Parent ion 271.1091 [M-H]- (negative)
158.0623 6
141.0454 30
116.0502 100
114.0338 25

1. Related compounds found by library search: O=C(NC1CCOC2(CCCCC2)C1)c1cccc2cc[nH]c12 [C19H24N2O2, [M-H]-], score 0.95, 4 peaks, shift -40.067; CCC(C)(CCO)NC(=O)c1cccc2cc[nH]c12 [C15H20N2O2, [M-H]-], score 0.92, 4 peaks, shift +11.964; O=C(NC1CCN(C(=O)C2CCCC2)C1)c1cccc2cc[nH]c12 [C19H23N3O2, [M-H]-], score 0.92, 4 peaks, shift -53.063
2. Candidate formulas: C15H16N2O3 (+1.0 ppm), C10H16F4N2O2 (+5.8 ppm), C9H18F2N2O5 (-7.4 ppm), C9H21ClN2O5 (+9.1 ppm); 28 CHNOPSFCl formulas within 10 ppm
3. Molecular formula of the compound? C15H16N2O3
4. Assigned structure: CC(NC(=O)c1cccc2cc[nH]c12)(C(=O)O)C1CC1
5. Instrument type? Bruker timsTOF Pro 2
6. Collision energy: 60 eV
7. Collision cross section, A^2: 163.6
